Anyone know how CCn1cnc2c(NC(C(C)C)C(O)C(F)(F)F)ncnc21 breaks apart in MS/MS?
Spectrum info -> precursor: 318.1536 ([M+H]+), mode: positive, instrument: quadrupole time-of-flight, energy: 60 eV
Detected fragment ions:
big peaks: 119.036	136.062
mid-size peaks: 77.021	94.041	97.045	164.094	176.094	204.125
small peaks: 73.045	77.039	92.025	95.029	109.052	135.054	147.067	148.063	188.093
